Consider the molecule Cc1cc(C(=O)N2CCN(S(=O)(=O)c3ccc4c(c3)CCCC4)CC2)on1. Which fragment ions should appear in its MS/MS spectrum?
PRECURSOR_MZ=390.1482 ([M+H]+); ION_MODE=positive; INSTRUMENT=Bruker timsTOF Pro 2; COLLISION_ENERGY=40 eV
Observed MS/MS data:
major [>30%]	131.0859 [C10H11+]
moderate [5-30%]	84.0680 [C4H8N2+] / 91.0544 [C7H7+] / 116.0623 [C9H8+] / 129.0704 [C10H9+] / 159.0923
minor [<5%]	115.0542 [C9H7+] / 194.0933 [C9H12N3O2+] / 195.0482 [C10H11O2S+]
